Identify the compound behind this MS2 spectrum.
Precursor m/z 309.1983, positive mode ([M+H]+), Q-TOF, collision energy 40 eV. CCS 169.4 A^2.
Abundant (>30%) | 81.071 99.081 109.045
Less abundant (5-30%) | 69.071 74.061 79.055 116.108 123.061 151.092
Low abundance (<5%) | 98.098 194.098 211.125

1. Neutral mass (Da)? 308.1900
2. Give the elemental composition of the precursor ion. C17H26FN2O2+
3. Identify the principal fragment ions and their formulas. 151.092 C10H12F+, 123.061 C8H8F+, 116.108 C6H14NO+, 109.045 C7H6F+, 99.081 C6H11O+, 81.071 C6H9+, 74.061 C3H8NO+, 69.071 C5H9+
4. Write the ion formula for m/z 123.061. C8H8F+
5. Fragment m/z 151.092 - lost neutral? C7H14N2O2
6. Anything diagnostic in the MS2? 109.045 = fluorobenzyl
7. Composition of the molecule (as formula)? C17H25FN2O2
8. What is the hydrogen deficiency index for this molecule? 6
9. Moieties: urea, benzene ring, aryl fluoride
10. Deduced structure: CC1CC(NC(=O)NCC(C)(C)c2cccc(F)c2)CCO1
